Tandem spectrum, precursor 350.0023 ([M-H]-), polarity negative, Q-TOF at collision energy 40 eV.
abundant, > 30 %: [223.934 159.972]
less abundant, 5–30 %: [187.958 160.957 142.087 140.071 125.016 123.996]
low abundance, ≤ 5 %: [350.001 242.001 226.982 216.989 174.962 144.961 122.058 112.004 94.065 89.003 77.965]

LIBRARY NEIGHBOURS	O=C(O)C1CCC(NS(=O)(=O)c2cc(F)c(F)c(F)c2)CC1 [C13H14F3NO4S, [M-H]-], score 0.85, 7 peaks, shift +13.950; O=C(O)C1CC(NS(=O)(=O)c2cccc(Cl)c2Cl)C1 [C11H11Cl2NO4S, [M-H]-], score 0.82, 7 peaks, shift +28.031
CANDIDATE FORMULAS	C13H15Cl2NO4S (-0.9 ppm), C10H10ClN3O9 (-2.8 ppm), C8H10Cl2F3N5O3 (-4.9 ppm), C8H6F5N3O7 (-8.6 ppm); 121 CHNOPSFCl formulas within 10 ppm
FORMULA	C13H15Cl2NO4S
FRAGMENTS	223.934 C6H4Cl2NO2S-, 187.958 C6H3ClNO2S-, 140.071 C7H10NO2-
RDBE	6
SMILES	O=C(O)C1CCC(NS(=O)(=O)c2ccc(Cl)cc2Cl)CC1
